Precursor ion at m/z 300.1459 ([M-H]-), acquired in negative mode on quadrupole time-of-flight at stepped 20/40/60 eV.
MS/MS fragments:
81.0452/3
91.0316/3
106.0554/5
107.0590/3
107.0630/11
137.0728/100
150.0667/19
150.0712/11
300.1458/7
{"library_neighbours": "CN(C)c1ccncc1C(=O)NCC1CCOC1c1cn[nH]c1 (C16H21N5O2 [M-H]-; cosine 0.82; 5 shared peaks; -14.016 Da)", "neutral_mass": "301.1539", "formula": "C15H19N5O2", "fragments": "137.0728 C7H9N2O-; 107.0630 C6H7N2-; 106.0554 C6H6N2-; 91.0316 C5H3N2-", "smiles": "Cc1ncc(C(=O)NCC2CCOC2c2cn[nH]c2)c(C)n1"}
